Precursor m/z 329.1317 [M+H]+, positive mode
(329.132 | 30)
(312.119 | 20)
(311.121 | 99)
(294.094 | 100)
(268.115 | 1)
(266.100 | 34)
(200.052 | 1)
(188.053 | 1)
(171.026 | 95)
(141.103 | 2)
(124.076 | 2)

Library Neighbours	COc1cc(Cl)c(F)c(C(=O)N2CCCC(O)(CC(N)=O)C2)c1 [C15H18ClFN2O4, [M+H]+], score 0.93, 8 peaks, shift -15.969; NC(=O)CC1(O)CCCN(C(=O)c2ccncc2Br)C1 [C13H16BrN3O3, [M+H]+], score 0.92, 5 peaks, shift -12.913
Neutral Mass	328.1235
Formula	C15H18F2N2O4
Precursor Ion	C15H19F2N2O4+
Fragments	311.121 C15H17F2N2O3+; 294.094 C15H14F2NO3+; 266.100 C14H14F2NO2+; 171.026 C8H5F2O2+
Groups	amide; alcohol; methoxy; benzene ring; piperidine; aryl fluoride
Smiles	OC1(CC(N)=O)CCCN(C(=O)c2c(F)ccc(F)c2OC)C1
Instrument	Bruker timsTOF Pro 2
Collision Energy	20 eV
Ccs	166.5
